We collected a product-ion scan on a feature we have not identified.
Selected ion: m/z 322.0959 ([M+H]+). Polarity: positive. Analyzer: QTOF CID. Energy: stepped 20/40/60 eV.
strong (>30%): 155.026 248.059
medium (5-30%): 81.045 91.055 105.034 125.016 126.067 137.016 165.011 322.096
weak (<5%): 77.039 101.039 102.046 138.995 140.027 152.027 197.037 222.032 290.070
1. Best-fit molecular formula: C15H16ClN3O3
2. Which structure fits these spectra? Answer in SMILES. COC(=O)CC(NC(=O)Cn1cccn1)c1ccccc1Cl
